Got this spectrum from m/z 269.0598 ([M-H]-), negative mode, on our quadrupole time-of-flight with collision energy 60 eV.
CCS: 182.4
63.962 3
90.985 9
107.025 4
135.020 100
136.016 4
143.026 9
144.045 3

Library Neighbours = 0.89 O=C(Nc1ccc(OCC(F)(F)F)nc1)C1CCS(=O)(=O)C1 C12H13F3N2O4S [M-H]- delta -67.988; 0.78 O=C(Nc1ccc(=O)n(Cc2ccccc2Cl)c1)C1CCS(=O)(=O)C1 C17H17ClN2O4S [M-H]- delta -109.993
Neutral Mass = 270.0674
Formula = C11H14N2O4S
Fragments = 143.026 C8H3N2O-; 135.020 C6H3N2O2-; 90.985 C2H3O2S-
Groups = amide; sulfone; methoxy; pyridine
Smiles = COc1ccc(NC(=O)C2CCS(=O)(=O)C2)cn1
